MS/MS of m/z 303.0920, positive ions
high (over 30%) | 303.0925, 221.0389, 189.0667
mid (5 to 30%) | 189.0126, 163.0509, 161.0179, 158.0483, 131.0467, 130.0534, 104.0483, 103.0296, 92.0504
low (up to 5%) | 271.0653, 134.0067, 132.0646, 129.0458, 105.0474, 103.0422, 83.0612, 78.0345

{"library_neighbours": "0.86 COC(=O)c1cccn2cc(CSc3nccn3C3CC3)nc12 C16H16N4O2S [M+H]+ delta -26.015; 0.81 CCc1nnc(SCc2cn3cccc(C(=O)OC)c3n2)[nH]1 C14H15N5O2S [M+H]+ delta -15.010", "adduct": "[M+H]+", "neutral_mass": "302.0837", "formula": "C14H14N4O2S", "smiles": "COC(=O)c1cccn2cc(CSc3nccn3C)nc12", "instrument": "Bruker timsTOF Pro 2", "collision_energy": "20/40/60 eV combined", "ccs": "161.6"}
